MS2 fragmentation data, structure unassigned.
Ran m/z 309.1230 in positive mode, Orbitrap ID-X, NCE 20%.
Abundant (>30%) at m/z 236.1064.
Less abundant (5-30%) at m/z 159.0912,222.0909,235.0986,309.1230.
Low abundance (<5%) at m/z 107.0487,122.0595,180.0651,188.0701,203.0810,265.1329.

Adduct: [M+H]+
Formula: C18H16N2O3
Smiles: O=C(O)C1Cc2c([nH]c3ccccc23)C(c2ccc(O)cc2)N1
